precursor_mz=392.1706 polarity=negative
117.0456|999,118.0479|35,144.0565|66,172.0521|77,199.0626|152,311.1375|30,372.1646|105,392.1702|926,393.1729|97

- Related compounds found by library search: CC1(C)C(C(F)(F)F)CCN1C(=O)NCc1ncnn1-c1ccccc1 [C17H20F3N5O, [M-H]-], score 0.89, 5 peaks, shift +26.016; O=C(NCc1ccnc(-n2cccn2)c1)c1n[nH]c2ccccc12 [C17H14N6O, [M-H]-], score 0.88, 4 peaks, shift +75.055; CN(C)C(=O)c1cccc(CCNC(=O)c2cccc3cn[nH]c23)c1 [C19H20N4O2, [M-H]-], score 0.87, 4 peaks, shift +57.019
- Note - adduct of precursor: [M-H]-
- Molecular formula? C19H22F3N5O
- Which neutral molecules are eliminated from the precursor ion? FH (hydrogen fluoride) to 372.1646
- Substructures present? urea, benzene ring, piperidine, trifluoromethyl
- Predicted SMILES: O=C(NCc1ncnn1-c1ccccc1)N1CCC(C(F)(F)F)C2(CCC2)C1
- Name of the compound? N-[(1-phenyl-1H-1,2,4-triazol-5-yl)methyl]-9-(trifluoromethyl)-6-azaspiro[3.5]nonane-6-carboxamide
- MS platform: Bruker timsTOF Pro 2
- CE: stepped 20/40/60 eV
- Collision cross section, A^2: 186.8
